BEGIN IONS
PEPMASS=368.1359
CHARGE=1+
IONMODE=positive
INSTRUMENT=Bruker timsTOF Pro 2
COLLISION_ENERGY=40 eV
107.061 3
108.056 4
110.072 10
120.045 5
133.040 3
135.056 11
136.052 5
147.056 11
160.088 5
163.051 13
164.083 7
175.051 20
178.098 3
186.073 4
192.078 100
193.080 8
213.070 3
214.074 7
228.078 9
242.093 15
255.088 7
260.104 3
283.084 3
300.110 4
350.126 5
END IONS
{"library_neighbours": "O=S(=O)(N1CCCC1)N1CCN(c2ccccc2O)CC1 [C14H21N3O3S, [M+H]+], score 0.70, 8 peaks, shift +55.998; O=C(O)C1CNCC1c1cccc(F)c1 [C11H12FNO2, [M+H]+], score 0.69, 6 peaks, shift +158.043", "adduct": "[M+H]+", "formula": "C18H17N5O4", "fragments": "255.088 C13H11N4O2+, 214.074 C10H8N5O+, 192.078 C9H10N3O2+, 175.051 C9H7N2O2+, 163.051 C8H7N2O2+, 147.056 C8H7N2O+, 135.056 C7H7N2O+, 110.072 C5H8N3+", "smiles": "c1(-c2ccoc2)noc(CCC(=O)Nc2ccc(NC(=O)C3CC3)nc2)n1", "name": "N-(5-{3-[3-(furan-3-yl)-1,2,4-oxadiazol-5-yl]propanamido}pyridin-2-yl)cyclopropanecarboxamide"}
